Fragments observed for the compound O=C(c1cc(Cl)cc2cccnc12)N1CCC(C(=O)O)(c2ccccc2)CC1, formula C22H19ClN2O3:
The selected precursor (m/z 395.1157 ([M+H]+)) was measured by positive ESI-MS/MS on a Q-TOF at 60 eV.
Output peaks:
{"mz_values": [126.035,127.042,128.063,162.011,190.006],
 "intensity_values": [6,18,2,100,70],
 "annotation": ["C9H4N+","C9H5N+","C10H8+","C9H5ClN+","C10H5ClNO+"]}
